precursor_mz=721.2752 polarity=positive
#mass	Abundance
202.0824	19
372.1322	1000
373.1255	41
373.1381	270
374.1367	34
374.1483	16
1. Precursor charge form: [2M+Na]+
2. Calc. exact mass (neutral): 349.1426
3. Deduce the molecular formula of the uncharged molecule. C20H19N3O3
4. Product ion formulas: 372.1322 C20H19N3NaO3+
5. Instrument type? Bruker timsTOF Pro 2
6. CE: 40 eV
7. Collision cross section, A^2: 264.9
